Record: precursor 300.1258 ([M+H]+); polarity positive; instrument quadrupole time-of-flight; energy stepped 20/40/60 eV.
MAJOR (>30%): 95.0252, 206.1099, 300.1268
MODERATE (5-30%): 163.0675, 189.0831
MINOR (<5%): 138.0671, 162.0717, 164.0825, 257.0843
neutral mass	299.1182
precursor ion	C15H15FN5O+
fragments	206.1099 C11H13FN3+, 163.0675 C9H8FN2+, 95.0252 C4H3N2O+
formula	C15H14FN5O
rdbe	11
groups	amide; aniline nitrogen; nitrile; benzene ring; piperazine; pyrazole; aryl fluoride
smiles	N#Cc1c(F)cccc1N1CCN(C(=O)c2cc[nH]n2)CC1
